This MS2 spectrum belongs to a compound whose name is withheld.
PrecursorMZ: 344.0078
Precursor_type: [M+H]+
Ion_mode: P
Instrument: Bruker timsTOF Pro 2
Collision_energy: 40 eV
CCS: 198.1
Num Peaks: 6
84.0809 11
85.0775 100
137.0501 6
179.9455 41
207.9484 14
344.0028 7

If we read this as [M+H]+, the neutral should be 344.0078 - 1.0073 = 343.0005 Da.
The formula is C12H14BrN3O2S (+4.4 ppm, RDBE 7).
Fragment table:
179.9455 C7H3BrN+, loss of C5H12N2O2S
137.0501 C4H11NO2S+, loss of C8H4BrN2
85.0775 C4H9N2+, loss of C8H6BrNO2S
84.0809 C5H10N+, loss of C7H5BrN2O2S
Assigned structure CC1CNCCN1S(=O)(=O)c1cc(Br)cc(C#N)c1; molecular formula C12H14BrN3O2S.
